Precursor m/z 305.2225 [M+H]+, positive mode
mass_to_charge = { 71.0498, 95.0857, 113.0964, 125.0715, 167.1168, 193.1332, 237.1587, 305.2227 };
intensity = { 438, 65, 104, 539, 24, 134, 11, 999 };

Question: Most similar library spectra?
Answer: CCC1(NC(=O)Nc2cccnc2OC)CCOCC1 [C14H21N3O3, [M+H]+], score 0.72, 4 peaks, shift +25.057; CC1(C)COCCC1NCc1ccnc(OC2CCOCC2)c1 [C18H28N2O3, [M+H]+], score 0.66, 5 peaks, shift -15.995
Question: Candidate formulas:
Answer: C18H28N2O2 (+0.5 ppm), C11H28N8S (-1.8 ppm), C16H33O3P (-5.0 ppm), C16H27F3N2 (+8.5 ppm); 9 CHNOPSFCl formulas within 10 ppm
Question: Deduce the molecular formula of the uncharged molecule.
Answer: C18H28N2O2
Question: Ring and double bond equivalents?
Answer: 6
Question: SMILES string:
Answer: CC(C)OC1CC(NCc2ccnc(OC3CCCC3)c2)C1
Question: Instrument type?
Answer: Bruker timsTOF Pro 2
Question: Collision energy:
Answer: 20 eV
Question: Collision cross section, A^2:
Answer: 192.8
